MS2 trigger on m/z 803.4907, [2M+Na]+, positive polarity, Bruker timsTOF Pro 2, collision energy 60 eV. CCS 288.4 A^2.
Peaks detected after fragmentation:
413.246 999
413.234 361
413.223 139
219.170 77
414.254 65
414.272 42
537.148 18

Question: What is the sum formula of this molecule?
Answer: C22H34N2O4
Question: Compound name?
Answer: N-[1-(4,5-dimethoxy-2-methylphenyl)ethyl]-2-{1-oxa-4-azaspiro[5.5]undecan-4-yl}acetamide
Question: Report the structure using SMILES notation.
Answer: COc1cc(C)c(C(C)NC(=O)CN2CCOC3(CCCCC3)C2)cc1OC
